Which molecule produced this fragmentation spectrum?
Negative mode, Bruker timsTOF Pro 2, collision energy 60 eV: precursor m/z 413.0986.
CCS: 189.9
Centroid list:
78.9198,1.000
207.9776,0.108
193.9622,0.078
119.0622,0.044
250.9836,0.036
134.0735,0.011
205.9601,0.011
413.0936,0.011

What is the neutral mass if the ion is [M-H]-? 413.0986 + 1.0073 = 414.1059 Da.
The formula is C20H23BrN4O (+0.9 ppm, RDBE 11).
Candidate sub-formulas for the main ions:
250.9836 C10H8BrN2O-, loss of C10H14N2
207.9776 C9H7BrN-, loss of C11H15N3O
193.9622 C8H5BrN-, loss of C12H17N3O
119.0622 C7H7N2-, loss of C13H15BrN2O
78.9198 Br-, loss of C20H22N4O; bromide
Substructure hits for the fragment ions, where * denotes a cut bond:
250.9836 *NC(=O)Cc1c[nH]c2cc(Br)ccc12
207.9776 *Cc1c[nH]c2cc(Br)ccc12
193.9622 *c1c[nH]c2cc(Br)ccc12
119.0622 *C1CCCc2cn(*)nc21
Best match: 2-(6-bromo-1H-indol-3-yl)-N-[2-(propan-2-yl)-4,5,6,7-tetrahydro-2H-indazol-7-yl]acetamide (C20H23BrN4O), SMILES CC(C)n1cc2c(n1)C(NC(=O)Cc1c[nH]c3cc(Br)ccc13)CCC2
